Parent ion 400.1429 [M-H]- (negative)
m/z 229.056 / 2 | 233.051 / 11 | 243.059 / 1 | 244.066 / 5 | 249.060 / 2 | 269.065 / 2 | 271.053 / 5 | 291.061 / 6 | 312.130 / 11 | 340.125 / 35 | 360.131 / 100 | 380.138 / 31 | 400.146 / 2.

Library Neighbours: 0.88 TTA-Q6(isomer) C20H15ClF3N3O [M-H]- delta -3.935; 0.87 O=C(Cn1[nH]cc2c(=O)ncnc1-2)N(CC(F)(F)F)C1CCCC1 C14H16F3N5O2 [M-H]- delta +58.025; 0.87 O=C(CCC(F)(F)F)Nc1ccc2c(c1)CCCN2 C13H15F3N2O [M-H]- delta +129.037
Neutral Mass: 401.1497
Formula: C17H22F3N5OS
Neutral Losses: FH (hydrogen fluoride) to 380.138
Rdbe: 8
Smiles: CSc1nc2nc(C)c(CC(=O)N(CC(F)(F)F)C(C)C3CC3)c(C)n2n1
Instrument: Bruker timsTOF Pro 2
Collision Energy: 20 eV
Ccs: 185.5
